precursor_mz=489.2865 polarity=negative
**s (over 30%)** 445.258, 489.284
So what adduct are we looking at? [M-H]-
Provide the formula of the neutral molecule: C28H42O7
Annotated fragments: 445.258 C26H37O6-
Instrument: Orbitrap ID-X
CE: 20% (normalized)
